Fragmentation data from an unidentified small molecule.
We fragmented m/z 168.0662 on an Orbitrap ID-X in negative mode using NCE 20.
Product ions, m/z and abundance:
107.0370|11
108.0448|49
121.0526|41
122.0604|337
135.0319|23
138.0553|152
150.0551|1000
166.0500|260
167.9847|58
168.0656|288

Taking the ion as [M-H]-, the neutral mass is 168.0662 + 1.0073 = 169.0735 Da.
Of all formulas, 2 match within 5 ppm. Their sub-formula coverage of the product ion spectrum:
C6H13F2NS -1.2 ppm, 14%
C8H11NO3 -2.5 ppm, 100%
Note: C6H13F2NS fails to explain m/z 150.0551, but C8H11NO3 accounts for it as C8H8NO2-.
Fragment-based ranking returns C8H11NO3; error = -2.5 ppm, RDBE = 4.
Observed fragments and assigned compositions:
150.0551 C8H8NO2-, loss of water (H2O)
138.0553 C7H8NO2-, loss of formaldehyde (CH2O)
122.0604 C7H8NO-, loss of CH2O2
121.0526 C7H7NO-, loss of CH3O2
108.0448 C6H6NO-, loss of C2H4O2
Which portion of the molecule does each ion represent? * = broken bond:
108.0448 *c1cnc(C)c(O)c1*
These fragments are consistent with pyridoxine, C8H11NO3 (c1(C)ncc(CO)c(CO)c1O).
Biosynthetic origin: Alkaloids / Nicotinic acid alkaloids
